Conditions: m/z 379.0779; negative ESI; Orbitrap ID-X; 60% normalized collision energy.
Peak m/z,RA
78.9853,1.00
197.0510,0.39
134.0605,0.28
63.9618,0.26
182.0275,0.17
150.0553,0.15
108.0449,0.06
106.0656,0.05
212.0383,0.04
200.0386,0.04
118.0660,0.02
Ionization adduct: [M-H]-
Which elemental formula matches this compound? C17H20N2O4S2
Give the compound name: N-[3-(2,3-dihydro-1H-indol-1-ylsulfonyl)-2,6-dimethylphenyl]methanesulfonamide
Structure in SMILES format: Cc1ccc(S(=O)(=O)N2CCc3ccccc32)c(C)c1NS(C)(=O)=O
